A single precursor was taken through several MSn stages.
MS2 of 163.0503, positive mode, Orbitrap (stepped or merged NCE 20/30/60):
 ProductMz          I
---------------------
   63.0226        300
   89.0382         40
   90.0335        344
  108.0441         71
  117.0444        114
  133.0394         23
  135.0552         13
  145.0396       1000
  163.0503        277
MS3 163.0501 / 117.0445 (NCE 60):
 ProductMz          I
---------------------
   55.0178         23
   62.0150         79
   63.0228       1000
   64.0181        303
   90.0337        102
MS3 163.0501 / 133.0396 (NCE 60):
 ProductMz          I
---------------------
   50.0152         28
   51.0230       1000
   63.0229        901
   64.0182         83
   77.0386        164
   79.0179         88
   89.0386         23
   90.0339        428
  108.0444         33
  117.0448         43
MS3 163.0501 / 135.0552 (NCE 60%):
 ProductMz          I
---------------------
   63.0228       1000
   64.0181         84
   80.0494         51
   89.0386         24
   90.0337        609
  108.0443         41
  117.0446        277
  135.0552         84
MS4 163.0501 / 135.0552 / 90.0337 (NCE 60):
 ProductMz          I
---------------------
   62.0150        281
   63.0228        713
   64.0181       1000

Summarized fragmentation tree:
C8H7N2O2+, minus CH2O2 gives C7H5N2+
C8H7N2O2+, minus CH2O gives C7H5N2O+
C8H7N2O2+, minus CO gives C7H7N2O+, minus CH3NO gives C6H4N+
Q: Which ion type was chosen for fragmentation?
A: [M+H]+
Q: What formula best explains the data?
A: C8H6N2O2
Q: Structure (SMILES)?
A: c1ccc2ccc(C(=O)O)n2n1
Q: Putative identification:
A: pyrrolo[1,2-b]pyridazine-7-carboxylic acid
